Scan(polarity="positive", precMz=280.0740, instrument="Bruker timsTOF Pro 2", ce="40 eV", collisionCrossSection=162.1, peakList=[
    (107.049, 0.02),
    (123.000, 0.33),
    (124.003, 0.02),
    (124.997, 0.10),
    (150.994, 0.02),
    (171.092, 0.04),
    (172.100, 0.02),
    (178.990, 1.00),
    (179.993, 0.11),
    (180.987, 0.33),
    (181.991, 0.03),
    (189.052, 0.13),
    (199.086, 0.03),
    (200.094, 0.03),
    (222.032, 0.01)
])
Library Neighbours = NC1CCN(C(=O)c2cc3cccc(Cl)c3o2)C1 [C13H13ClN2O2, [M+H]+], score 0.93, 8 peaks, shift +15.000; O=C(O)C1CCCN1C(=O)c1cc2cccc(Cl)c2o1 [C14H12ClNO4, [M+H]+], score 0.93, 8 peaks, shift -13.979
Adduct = [M+H]+
Neutral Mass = 279.0662
Formula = C14H14ClNO3
Smiles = CC1COCCN1C(=O)c1cc2cc(Cl)ccc2o1
Name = 4-(5-chloro-1-benzofuran-2-carbonyl)-3-methylmorpholine
